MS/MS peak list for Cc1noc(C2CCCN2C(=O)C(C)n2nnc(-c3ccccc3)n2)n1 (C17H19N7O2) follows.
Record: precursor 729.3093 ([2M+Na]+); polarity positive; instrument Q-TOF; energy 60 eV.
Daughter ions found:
70.0645 3 C4H8N+
92.0479 2 C4H7NNa+
105.0331 3 C7H5O+
133.0660 3
164.1212 2
173.0692 17
176.0821 2 C9H10N3O+
230.0904 24 C10H13N3NaO2+
245.1011 5
264.1111 24
348.1433 100
CCS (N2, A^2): 258.9
